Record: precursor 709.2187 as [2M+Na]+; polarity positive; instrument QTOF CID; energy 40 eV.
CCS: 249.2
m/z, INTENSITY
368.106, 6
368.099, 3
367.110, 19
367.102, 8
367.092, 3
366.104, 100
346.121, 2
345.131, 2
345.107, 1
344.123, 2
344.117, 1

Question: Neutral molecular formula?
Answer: C18H18FN3OS
Question: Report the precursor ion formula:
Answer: C36H36F2N6NaO2S2+
Question: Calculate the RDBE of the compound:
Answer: 11
